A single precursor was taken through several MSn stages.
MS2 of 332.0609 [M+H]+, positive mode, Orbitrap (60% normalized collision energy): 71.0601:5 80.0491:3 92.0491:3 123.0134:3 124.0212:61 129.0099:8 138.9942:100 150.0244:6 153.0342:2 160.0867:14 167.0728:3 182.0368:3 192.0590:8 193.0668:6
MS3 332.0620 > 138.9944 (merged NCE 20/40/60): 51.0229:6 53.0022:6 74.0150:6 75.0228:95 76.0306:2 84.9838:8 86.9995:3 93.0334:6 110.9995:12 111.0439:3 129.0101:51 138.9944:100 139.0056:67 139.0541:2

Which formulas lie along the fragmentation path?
C16H15ClN3OS+ -(C9H11N3S)-> C7H4ClO+
Which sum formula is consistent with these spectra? C16H14ClN3OS. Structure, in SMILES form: O=C(c1cccc(Cl)c1)N1CCN=C1SCc1cccnc1.
